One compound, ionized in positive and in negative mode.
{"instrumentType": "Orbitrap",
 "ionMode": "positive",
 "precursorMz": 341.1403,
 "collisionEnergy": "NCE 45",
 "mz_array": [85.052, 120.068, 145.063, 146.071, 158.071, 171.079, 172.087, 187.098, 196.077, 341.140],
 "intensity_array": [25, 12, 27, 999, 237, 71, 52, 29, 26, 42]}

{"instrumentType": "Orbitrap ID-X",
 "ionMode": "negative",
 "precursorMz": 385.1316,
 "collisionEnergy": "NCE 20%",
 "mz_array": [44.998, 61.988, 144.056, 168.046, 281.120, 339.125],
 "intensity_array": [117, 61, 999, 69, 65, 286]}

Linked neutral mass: 340.1330 from 341.1403 as [M+H]+; 340.1334 from 385.1316 as [M+HCOO]-
{"formula": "C18H17FN4O2", "fragments": "from the [M+HCOO]- precursor, 339.125 C18H16FN4O2-", "smiles": "O=C(COc1ccc(F)cc1)NCCn1cc(-c2ccncc2)cn1"}
